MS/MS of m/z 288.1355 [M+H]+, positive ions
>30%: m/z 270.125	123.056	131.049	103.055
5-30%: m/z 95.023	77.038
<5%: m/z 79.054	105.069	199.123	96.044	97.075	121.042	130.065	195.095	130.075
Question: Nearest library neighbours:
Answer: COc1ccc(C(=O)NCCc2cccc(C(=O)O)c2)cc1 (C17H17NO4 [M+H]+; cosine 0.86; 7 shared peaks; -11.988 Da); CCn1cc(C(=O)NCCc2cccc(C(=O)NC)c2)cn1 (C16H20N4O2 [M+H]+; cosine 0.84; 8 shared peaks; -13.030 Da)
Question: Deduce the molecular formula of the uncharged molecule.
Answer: C15H17N3O3
Question: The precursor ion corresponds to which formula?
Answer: C15H18N3O3+
Question: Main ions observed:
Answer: 270.125 C15H16N3O2+, 131.049 C9H7O+, 123.056 C6H7N2O+
Question: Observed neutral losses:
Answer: H2O (water) to 270.125
Question: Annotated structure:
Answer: CCn1cc(C(=O)NCCc2cccc(C(=O)O)c2)cn1
Question: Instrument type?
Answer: Bruker timsTOF Pro 2
Question: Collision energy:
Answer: stepped 20/40/60 eV
Question: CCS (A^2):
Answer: 162.9
